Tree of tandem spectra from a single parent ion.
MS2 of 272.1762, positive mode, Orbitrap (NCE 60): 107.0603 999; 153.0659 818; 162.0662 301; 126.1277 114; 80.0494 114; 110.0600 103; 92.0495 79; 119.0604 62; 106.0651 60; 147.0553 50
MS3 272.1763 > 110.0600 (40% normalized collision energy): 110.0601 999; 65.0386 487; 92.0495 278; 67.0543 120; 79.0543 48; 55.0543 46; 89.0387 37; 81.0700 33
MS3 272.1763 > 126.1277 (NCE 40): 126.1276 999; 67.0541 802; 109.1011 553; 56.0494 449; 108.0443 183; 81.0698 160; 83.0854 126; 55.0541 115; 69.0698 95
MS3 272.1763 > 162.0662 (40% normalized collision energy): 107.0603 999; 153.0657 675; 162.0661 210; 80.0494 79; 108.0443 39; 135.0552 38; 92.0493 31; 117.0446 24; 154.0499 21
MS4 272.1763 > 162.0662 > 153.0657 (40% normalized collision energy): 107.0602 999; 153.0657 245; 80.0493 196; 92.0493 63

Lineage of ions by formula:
C16H22N3O+ -(C10H14N2)-> C6H8NO+
C16H22N3O+ -(C8H6N2O)-> C8H16N+
C16H22N3O+ -(C8H14)-> C8H8N3O+
1. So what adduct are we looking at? [M+H]+
2. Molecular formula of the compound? C16H21N3O
3. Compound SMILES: CC1(C)CCC(NC(=O)c2ccc3cncn3c2)CC1
4. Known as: N-(4,4-dimethylcyclohexyl)imidazo[1,5-a]pyridine-6-carboxamide
